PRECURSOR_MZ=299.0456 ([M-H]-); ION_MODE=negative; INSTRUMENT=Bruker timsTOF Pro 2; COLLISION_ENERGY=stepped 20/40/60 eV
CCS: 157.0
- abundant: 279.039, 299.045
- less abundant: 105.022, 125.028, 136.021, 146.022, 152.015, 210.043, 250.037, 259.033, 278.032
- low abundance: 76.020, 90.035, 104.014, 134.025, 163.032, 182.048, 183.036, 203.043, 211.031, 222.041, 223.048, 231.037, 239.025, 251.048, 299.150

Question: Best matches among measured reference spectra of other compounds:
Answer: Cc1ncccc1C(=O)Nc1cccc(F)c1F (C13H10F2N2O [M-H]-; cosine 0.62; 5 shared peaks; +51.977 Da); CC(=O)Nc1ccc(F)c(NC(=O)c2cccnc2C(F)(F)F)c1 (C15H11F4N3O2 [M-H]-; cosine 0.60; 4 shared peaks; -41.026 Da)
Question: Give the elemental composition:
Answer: C13H8F4N2O2
Question: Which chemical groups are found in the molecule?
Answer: amide; phenol; benzene ring; pyridine; trifluoromethyl; aryl fluoride
Question: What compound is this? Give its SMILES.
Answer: O=C(Nc1ccc(O)cc1F)c1cccnc1C(F)(F)F
